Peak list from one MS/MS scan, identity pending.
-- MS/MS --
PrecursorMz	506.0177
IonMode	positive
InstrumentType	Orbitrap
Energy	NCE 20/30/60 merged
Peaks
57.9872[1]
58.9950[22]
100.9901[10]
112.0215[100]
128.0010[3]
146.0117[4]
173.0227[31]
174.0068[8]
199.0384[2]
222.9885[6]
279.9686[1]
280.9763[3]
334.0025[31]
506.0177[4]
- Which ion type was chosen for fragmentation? [M+H]+
- Which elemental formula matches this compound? C17H12Cl2F3N7O2S
- Determine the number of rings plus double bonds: 13
- Structural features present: amide; pyridine; thiazole; pyrimidine; trifluoromethyl; aryl chloride
- In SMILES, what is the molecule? CC(NC(=O)c1ncnc(N)c1Cl)c1ncc(C(=O)Nc2cc(C(F)(F)F)c(Cl)cn2)s1
